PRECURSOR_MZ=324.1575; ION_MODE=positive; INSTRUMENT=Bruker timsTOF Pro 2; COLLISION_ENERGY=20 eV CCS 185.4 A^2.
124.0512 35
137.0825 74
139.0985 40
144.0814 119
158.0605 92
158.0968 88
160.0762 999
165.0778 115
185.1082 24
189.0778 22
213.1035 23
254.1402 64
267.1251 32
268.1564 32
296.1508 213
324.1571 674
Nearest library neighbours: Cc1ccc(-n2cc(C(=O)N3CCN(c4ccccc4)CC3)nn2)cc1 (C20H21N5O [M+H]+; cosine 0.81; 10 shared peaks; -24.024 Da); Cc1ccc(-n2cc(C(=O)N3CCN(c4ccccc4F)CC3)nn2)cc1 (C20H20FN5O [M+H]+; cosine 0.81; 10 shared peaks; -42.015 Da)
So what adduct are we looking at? [M+H]+
Formula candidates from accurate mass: C15H30ClNS2 (-1.8 ppm), C16H17N7O (+2.4 ppm), C16H25N3S2 (+3.8 ppm), C14H27FNO2PS (+5.6 ppm), C11H17F4N7 (+6.4 ppm); 36 CHNOPSFCl formulas within 10 ppm
Write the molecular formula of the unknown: C16H17N7O
For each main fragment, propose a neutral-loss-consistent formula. 165.0778 C7H9N4O+, 139.0985 C6H11N4+, 137.0825 C6H9N4+
Which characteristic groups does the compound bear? amide, benzene ring
Putative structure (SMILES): Cc1cccc(-n2cc(C(=O)N3CCn4nc(C)nc4C3)nn2)c1
What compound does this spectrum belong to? 4-{2-methyl-5H,6H,7H,8H-[1,2,4]triazolo[1,5-a]pyrazine-7-carbonyl}-1-(3-methylphenyl)-1H-1,2,3-triazole
